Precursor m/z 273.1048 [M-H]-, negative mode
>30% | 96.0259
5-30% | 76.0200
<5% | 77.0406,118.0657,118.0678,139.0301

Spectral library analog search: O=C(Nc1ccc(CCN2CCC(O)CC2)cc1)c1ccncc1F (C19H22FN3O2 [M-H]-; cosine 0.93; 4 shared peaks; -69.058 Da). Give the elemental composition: C15H15FN2O2. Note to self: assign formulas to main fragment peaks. 96.0259 C5H3FN-. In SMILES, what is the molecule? c1(C(=O)NC(CCO)c2ccccc2)cncc(F)c1. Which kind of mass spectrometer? Bruker timsTOF Pro 2. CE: 40 eV. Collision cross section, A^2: 163.3.
